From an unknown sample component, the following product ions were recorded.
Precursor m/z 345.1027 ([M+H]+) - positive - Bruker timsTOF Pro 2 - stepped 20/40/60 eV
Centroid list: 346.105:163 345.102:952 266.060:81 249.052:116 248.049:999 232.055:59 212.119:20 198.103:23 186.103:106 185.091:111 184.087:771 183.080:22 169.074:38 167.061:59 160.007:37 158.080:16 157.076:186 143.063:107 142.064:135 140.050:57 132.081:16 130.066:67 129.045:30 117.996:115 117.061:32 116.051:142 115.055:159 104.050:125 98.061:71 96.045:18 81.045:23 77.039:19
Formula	C16H16N4O3S
Smiles	Cc1cnc(NS(=O)(=O)c2c(C)noc2C)nc1-c1ccccc1
